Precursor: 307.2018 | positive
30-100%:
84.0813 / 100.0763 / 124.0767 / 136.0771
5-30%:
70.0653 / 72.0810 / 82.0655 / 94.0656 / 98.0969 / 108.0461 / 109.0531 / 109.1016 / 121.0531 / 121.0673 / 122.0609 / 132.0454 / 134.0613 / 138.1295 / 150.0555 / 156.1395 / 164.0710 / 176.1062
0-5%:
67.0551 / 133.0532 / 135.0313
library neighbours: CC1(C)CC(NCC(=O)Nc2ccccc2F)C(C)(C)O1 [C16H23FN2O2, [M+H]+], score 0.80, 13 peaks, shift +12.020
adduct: [M+H]+
neutral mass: 306.1943
candidate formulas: C17H26N2O3 (+0.6 ppm), C10H26N8OS (-1.6 ppm), C15H23FN6 (-7.5 ppm); 14 CHNOPSFCl formulas within 10 ppm
formula: C17H26N2O3
fragments: 136.0771 C8H10NO+; 124.0767 C7H10NO+; 100.0763 C5H10NO+
smiles: COc1ccccc1NC(=O)CNC1CC(C)(C)OC1(C)C
instrument: Bruker timsTOF Pro 2
collision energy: 40 eV
ccs: 177.4
